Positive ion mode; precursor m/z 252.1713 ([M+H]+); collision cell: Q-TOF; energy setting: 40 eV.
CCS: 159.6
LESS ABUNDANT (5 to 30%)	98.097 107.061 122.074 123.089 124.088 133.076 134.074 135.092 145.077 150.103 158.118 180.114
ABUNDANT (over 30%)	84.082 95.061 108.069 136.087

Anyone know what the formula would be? C13H21N3O2. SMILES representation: Cc1ccnc(CN2CC(CO)OC(C)(C)C2)n1. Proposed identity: {6,6-dimethyl-4-[(4-methylpyrimidin-2-yl)methyl]morpholin-2-yl}methanol.
